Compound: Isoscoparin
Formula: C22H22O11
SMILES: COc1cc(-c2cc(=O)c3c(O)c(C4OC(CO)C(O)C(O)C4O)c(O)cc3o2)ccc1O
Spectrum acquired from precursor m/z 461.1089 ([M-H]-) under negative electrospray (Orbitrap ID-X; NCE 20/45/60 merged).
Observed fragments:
strong (>30%): 298.048 341.066 461.109
medium (5-30%): 297.040 313.071 353.066 371.077
weak (<5%): 284.032 299.055 309.040 310.048 311.055
